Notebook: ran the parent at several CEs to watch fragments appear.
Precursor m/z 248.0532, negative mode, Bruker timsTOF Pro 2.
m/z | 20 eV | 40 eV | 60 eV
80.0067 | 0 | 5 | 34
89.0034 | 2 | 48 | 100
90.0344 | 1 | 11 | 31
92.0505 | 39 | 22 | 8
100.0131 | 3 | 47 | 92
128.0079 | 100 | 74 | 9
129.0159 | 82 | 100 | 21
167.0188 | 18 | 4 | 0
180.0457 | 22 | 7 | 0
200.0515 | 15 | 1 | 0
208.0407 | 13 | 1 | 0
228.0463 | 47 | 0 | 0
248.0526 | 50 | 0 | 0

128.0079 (C6H2F2O-) is most intense at low collision energy but is overtaken by 89.0034 (C6HO-) at high collision energy.
adduct	[M-H]-
fragments	228.0463 C13H7FNO2-, 208.0407 C13H6NO2-, 200.0515 C12H7FNO-, 180.0457 C12H6NO-, 167.0188 C8H3F2NO-, 129.0159 C6H3F2O-, 128.0079 C6H2F2O-, 100.0131 C5H2F2-
formula	C13H9F2NO2
smiles	c1(F)cc(O)c(C(=O)N(CC#C)CC#C)c(F)c1
